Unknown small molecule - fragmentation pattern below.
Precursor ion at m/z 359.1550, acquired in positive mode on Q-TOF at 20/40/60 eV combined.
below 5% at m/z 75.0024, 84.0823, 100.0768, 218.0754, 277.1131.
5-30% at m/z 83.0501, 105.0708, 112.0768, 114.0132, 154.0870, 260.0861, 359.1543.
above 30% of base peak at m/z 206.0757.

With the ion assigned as [M+H]+, the free molecule has mass 359.1550 - 1.0073 = 358.1477.
10 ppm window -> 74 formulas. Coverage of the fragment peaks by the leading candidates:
C15H23FN4O3S +0.7 ppm, 100%
C16H27N2O3PS -0.8 ppm, 100%
C17H27ClN2O2S -1.3 ppm, 100%
C14H25ClF2N2O4 +1.8 ppm, 100%
C18H22N4O2S +3.8 ppm, 100%
Equal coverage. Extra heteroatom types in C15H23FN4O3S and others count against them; C18H22N4O2S stands (+3.8 ppm, RDBE 10).
What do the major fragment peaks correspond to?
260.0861 C13H14N3OS+, loss of C5H9NO
206.0757 C10H12N3S+, loss of C8H11NO2
154.0870 C8H12NO2+, loss of C10H11N3S
112.0768 C6H10NO+, loss of C12H13N3OS
105.0708 C8H9+, loss of C10H14N4O2S
Cleavage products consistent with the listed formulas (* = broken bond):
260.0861 *CCC(=O)Nc1nnc(Cc2ccc(C)cc2)s1
206.0757 *Nc1nnc(Cc2ccc(C)cc2)s1
154.0870 *C(=O)CCNC(=O)C1CCC1
112.0768 *CNC(=O)C1CCC1
Compound: Cc1ccc(Cc2nnc(NC(=O)CCNC(=O)C3CCC3)s2)cc1; Formula: C18H22N4O2S
